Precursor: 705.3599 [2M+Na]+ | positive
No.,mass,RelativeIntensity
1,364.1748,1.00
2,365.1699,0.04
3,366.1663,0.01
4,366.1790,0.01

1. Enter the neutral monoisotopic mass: 341.1852
2. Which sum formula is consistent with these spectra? C18H23N5O2
3. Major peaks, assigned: 364.1748 C18H23N5NaO2+
4. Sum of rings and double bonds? 10
5. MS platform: Bruker timsTOF Pro 2
6. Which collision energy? 20/40/60 eV combined
7. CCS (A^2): 261.3
